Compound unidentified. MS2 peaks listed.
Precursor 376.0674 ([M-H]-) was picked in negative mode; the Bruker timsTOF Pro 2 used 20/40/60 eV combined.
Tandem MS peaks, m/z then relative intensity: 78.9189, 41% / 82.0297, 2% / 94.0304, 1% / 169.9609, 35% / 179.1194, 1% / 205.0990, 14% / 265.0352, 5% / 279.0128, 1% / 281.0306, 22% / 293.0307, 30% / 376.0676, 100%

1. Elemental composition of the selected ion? C17H19BrN3O2-
2. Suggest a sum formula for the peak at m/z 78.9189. Br-
3. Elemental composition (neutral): C17H20BrN3O2
4. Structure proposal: C#CCNC(=O)CN1CCC(C(=O)Nc2ccc(Br)cc2)CC1
